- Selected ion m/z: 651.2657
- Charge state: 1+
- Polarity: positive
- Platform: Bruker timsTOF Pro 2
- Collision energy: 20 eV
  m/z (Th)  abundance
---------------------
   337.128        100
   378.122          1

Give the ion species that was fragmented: [2M+Na]+
Which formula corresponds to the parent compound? C16H18N4O3
Which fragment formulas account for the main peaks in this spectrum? 337.128 C16H18N4NaO3+
